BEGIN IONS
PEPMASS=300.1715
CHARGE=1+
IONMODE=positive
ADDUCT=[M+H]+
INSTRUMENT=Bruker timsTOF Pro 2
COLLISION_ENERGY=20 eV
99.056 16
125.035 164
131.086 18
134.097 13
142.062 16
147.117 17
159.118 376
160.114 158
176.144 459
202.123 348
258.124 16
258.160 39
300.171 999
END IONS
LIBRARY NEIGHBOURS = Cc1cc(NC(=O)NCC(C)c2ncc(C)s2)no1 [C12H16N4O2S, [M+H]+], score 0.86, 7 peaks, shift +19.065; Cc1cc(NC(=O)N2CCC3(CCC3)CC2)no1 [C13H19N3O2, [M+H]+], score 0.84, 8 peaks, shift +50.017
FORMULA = C17H21N3O2
NAME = N-(5-methyl-1,2-oxazol-3-yl)-5-(propan-2-yl)-1,2,3,4-tetrahydroisoquinoline-2-carboxamide
SMILES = Cc1cc(NC(=O)N2CCc3c(cccc3C(C)C)C2)no1
